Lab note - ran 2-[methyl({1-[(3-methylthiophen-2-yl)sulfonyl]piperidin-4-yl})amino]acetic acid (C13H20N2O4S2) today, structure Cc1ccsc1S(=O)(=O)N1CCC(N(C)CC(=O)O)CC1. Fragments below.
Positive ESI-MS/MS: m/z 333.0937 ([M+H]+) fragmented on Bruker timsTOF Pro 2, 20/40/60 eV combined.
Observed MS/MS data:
30-100% at m/z 160.9733; 190.0000; 244.0468; 333.0945.
5-30% at m/z 85.0115; 97.0114; 113.0061.
0-5% at m/z 82.0660; 90.0557; 180.0844; 287.0894.
CCS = 170.3
